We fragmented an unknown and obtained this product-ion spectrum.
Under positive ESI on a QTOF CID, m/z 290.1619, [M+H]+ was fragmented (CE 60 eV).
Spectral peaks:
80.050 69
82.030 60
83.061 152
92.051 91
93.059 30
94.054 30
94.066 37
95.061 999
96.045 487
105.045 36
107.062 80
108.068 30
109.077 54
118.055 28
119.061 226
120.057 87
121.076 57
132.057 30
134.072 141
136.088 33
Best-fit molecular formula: C14H19N5O2
Structure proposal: Cc1cc(CNC2CC(=O)N(C)C2c2ccnn2C)on1
Proper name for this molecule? (4R,5R)-1-methyl-4-{[(3-methyl-1,2-oxazol-5-yl)methyl]amino}-5-(1-methyl-1H-pyrazol-5-yl)pyrrolidin-2-one
